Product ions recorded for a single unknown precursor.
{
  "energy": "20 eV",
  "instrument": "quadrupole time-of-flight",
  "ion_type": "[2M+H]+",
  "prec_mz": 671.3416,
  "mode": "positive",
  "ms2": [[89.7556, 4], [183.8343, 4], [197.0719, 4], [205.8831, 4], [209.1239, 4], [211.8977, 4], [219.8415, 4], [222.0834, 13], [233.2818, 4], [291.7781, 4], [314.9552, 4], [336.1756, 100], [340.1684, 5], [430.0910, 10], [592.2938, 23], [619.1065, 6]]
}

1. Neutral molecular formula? C17H25N3O2S
2. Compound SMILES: CCNS(=O)(=O)c1ccc2c(c1)N(CC(C)(C)CCC#N)CC2
3. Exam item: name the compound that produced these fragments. 1-(4-cyano-2,2-dimethylbutyl)-N-ethyl-2,3-dihydro-1H-indole-6-sulfonamide
